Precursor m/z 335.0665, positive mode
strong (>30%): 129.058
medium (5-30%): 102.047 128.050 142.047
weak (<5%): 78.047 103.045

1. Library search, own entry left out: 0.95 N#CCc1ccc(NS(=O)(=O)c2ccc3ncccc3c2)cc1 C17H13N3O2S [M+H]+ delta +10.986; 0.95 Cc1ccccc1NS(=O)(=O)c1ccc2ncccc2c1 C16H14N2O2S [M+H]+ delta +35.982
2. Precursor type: [M+H]+
3. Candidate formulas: C16H12F2N2O2S (+1.4 ppm), C8H9ClF2N10O (-7.5 ppm), C13H13ClF6O (+9.9 ppm); 109 CHNOPSFCl formulas within 10 ppm
4. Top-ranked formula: C16H12F2N2O2S
5. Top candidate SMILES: CN(c1cc(F)ccc1F)S(=O)(=O)c1ccc2ncccc2c1
6. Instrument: Bruker timsTOF Pro 2
7. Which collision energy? 60 eV
8. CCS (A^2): 173.4
